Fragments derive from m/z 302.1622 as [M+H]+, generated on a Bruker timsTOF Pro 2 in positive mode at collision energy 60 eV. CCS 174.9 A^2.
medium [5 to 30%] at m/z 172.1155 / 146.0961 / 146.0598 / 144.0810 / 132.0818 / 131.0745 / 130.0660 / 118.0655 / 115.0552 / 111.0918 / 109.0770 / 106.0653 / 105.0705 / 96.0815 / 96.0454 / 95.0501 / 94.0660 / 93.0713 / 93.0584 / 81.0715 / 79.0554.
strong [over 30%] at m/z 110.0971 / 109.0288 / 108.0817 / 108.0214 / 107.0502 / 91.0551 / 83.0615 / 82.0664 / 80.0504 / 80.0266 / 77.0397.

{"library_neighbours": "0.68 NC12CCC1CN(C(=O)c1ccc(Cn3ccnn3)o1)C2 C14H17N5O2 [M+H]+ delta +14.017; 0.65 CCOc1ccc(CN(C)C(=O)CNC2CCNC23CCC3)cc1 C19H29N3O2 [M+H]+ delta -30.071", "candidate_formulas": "C15H19N5O2 (+3.5 ppm), C10H20ClN9 (+6.3 ppm), C11H25ClFN3O3 (-6.4 ppm); 22 CHNOPSFCl formulas within 10 ppm", "formula": "C15H19N5O2", "fragments": "108.0817 C7H10N+, 107.0502 C7H7O+, 82.0664 C5H8N+, 80.0504 C5H6N+, 77.0397 C6H5+", "smiles": "c1cc(C(=O)NC2CCNC23CCC3)oc1Cn1ccnn1"}
